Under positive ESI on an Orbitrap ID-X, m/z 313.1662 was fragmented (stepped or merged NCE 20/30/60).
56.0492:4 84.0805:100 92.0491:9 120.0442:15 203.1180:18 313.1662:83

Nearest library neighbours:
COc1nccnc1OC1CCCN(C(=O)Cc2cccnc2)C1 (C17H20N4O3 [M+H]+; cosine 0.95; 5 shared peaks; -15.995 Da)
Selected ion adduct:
[M+H]+
Give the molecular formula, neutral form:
C17H20N4O2
Fragment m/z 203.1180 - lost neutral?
C5H6N2O
Structure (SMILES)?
O=C(Cc1cccnc1)N1CCCCC1c1nc(C2CC2)no1
Molecule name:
1-[2-(3-CYCLOPROPYL-1,2,4-OXADIAZOL-5-YL)PIPERIDIN-1-YL]-2-(PYRIDIN-3-YL)ETHAN-1-ONE
